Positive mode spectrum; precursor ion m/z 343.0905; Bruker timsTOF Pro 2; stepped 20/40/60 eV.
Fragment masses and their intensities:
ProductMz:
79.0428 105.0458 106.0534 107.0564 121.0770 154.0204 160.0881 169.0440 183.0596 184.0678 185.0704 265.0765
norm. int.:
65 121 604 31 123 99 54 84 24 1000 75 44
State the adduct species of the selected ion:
[M+H]+
Deduce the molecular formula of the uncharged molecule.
C13H18N4O3S2
Q: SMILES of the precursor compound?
c1cc(NS(=O)(=O)c2cn(C)c(C)n2)ccc1N=S(C)(C)=O
